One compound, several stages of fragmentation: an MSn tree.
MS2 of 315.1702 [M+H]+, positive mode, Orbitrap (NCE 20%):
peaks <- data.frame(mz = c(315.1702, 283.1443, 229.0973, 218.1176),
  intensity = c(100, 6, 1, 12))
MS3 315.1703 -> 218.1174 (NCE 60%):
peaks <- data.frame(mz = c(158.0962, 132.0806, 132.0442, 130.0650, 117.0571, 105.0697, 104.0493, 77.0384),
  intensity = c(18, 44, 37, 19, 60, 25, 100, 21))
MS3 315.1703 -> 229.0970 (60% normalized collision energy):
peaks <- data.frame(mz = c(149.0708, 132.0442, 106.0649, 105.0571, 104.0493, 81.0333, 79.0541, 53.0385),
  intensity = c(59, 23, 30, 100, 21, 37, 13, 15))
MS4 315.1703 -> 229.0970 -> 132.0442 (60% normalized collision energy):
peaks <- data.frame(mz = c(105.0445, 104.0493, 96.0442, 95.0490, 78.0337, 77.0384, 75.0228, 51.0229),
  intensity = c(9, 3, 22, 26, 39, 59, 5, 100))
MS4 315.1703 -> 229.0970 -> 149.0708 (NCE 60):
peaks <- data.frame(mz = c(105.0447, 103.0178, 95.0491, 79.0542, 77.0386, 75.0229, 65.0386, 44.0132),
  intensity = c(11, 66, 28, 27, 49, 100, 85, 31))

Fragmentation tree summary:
C18H23N2O3+ -(C5H7NO)-> C13H16NO2+
C18H23N2O3+ -(C5H10O)-> C13H13N2O2+ -(C5H7NO)-> C8H6NO+
C18H23N2O3+ -(C5H10O)-> C13H13N2O2+ -(C5H4O)-> C8H9N2O+
1. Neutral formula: C18H22N2O3
2. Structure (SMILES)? COC1CCN(c2ccc(C(=O)NCc3ccco3)cc2)CC1
